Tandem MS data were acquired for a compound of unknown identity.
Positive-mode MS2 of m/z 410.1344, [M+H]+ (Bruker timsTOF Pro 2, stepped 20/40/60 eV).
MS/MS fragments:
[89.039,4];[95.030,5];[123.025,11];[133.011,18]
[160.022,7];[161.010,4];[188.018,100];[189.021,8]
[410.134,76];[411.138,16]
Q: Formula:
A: C22H20FN3O2S
Q: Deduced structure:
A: c1ccccc1-c1scnc1C(=O)N1CCCN(C(=O)c2cccc(F)c2)CC1
Q: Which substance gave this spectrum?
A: 1-(3-fluorobenzoyl)-4-(5-phenyl-1,3-thiazole-4-carbonyl)-1,4-diazepane
